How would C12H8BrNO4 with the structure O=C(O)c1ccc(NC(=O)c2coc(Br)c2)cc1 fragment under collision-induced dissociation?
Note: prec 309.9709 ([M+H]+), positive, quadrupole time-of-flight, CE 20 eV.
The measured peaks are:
Major (> 30 %): [309.9714 158.0605]
Moderate (5–30 %): [231.0525 202.0510 187.0619 186.0561 174.0554 172.9239 164.0350 130.0651 120.0451]
